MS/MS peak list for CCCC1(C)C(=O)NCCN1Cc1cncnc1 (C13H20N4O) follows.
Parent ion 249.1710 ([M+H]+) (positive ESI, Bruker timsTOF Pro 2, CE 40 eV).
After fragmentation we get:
big peaks (30-100%):
69.0694 [C5H9+] / 86.0963 [C5H12N+] / 93.0449 [C5H5N2+] / 98.0962 [C6H12N+] / 140.1077 [C8H14NO+] / 178.1347 [C10H16N3+]
mid-size peaks (5-30%):
66.0339 [C4H4N+] / 82.0663 [C5H8N+] / 95.0590 / 97.0643 [C6H9O+] / 112.0736 / 125.0829 / 134.0709 / 135.0797 / 151.1247 [C9H15N2+] / 161.1103 [C10H13N2+]
CCS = 157.3
